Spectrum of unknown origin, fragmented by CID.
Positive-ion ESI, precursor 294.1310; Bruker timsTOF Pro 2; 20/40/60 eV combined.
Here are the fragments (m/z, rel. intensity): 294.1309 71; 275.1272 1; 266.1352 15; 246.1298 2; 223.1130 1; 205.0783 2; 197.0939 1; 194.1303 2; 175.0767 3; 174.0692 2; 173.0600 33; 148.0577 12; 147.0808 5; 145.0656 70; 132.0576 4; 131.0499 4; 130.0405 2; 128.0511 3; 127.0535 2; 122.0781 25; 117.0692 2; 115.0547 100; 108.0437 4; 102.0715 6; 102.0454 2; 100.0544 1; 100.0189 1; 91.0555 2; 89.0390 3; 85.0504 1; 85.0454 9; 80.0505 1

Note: [M+H-NH3]+ assumed; M = 294.1310 + 16.0193 = 310.1503 Da.
Neutral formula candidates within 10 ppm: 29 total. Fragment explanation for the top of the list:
C11H18N8O3 +0.3 ppm, 74%
C16H20F2N2O2 +3.2 ppm, 93%
C16H23FN2OS -4.0 ppm, 65%
C19H19FN2O +6.9 ppm, 70%
C15H22N2O5 -8.4 ppm, 69%
Second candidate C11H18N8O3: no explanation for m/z 85.0454. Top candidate C16H20F2N2O2: C5H6F+.
Fragment-based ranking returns C16H20F2N2O2; error = +3.2 ppm, RDBE = 7.
Identify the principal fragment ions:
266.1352 C15H18F2NO+, loss of carbon monoxide (CO)
173.0600 C11H9O2+, loss of C5H9F2N
148.0577 C6H8F2NO+, loss of C10H10O
147.0808 C10H11O+, loss of C6H7F2NO
122.0781 C5H10F2N+, loss of C11H8O2
115.0547 C9H7+, loss of C7H11F2NO2
108.0437 C6H6NO+, loss of C10H12F2O
102.0715 C5H9FN+, loss of C11H9FO2
85.0454 C5H6F+, loss of C11H12FNO2
Thus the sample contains 1-(3,3-difluoropiperidine-1-carbonyl)-4-methoxy-2,3-dihydro-1H-inden-1-amine (C16H20F2N2O2), drawn as COc1cccc2c1CCC2(N)C(=O)N1CCCC(F)(F)C1.
